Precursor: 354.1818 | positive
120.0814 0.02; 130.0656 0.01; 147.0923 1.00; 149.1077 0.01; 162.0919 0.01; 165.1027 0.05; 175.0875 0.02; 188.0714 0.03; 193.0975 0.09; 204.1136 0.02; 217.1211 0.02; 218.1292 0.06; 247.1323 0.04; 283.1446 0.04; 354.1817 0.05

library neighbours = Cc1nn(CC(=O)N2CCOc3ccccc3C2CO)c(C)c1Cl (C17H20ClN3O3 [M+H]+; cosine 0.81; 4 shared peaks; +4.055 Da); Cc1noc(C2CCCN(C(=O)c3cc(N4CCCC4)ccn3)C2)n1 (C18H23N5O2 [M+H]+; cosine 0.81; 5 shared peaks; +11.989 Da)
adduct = [M+H]+
formula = C20H23N3O3
fragments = 218.1292 C12H16N3O+; 193.0975 C10H13N2O2+; 165.1027 C9H13N2O+; 147.0923 C9H11N2+
smiles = C1C(c2cccc(O)c2)OCCN1C(=O)c1cc(N2CCCC2)ccn1
instrument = Bruker timsTOF Pro 2
collision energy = 40 eV
ccs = 187.5
